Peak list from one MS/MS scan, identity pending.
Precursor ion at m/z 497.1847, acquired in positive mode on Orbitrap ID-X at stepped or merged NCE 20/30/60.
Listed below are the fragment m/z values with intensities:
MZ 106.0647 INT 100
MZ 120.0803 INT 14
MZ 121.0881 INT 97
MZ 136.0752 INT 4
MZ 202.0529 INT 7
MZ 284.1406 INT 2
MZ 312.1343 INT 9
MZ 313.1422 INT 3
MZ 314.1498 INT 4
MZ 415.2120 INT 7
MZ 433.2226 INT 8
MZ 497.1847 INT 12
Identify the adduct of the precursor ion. [M+H]+
Neutral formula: C25H28N4O5S
Connectivity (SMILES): CCCc1nn2c(c1-c1ccc(OC)c(S(=O)(=O)Nc3ccc(CC)cc3)c1)NC(=O)CCC2=O
